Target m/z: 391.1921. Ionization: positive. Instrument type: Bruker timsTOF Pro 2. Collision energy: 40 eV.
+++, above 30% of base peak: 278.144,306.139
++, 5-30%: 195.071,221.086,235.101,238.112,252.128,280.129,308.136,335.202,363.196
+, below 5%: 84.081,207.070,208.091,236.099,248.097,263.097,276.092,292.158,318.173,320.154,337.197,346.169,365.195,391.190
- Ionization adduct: [M+H]+
- Assigned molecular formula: C18H26N6O2S
- Resolved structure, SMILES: CCC1C(=O)NCCN1c1nc2c(c(N3CCNC(=O)C3CC)n1)SCC2
